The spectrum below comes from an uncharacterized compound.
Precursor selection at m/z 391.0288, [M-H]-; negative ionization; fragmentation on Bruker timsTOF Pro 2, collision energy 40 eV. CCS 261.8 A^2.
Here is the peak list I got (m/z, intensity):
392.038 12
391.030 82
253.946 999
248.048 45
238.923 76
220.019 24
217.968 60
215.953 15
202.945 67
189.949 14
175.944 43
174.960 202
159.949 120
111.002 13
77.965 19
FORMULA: C15H18Cl2N2O4S
SMILES: COc1ccc(S(=O)(=O)NC2CCC(=O)NC2C2CC2)c(Cl)c1Cl
